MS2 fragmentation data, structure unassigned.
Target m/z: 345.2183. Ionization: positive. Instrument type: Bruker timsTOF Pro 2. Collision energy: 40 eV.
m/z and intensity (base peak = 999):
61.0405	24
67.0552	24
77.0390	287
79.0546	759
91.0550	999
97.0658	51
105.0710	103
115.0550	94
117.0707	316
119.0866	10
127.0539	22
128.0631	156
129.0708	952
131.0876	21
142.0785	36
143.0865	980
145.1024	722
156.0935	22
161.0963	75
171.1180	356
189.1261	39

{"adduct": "[M+H]+", "neutral_mass": "344.2100", "formula": "C20H28N2O3", "rdbe": "8", "smiles": "O=C(NC1C=CC(CO)C1)NC(CC1CCOCC1)c1ccccc1"}
